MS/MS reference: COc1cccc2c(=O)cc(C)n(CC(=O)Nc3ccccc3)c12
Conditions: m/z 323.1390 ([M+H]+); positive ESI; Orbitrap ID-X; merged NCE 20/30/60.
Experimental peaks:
190.086, 100 C11H12NO2+; 323.139, 53 C19H19N2O3+; 175.063, 49 C10H9NO2+; 106.065, 10 C7H8N+
